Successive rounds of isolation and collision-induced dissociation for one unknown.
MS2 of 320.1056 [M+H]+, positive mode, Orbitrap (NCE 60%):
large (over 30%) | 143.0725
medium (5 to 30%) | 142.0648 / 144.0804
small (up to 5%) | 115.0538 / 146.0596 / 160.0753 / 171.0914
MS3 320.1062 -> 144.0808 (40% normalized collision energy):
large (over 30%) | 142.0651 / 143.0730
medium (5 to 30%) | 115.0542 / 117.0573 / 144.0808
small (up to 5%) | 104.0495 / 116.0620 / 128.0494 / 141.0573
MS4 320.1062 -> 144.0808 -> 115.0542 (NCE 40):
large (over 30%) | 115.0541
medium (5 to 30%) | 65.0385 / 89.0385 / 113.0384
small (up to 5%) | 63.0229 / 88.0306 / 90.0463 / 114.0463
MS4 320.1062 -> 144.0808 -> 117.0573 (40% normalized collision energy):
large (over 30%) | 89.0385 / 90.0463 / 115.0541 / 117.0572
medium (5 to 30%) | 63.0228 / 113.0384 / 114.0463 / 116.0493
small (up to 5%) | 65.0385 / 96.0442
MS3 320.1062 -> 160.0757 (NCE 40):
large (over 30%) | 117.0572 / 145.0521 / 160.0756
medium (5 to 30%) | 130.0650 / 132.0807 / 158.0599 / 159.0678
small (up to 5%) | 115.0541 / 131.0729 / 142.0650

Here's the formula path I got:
C15H18N3O3S+ -(C5H8N2O3S)-> C10H10N+ -(CH3N)-> C9H7+
C15H18N3O3S+ -(C5H8N2O3S)-> C10H10N+ -(C2H3)-> C8H7N+
FORMULA	C15H17N3O3S
SMILES	Cc1ccc(S(=O)(=O)N(C)C2CCNC2=O)c2cccnc12
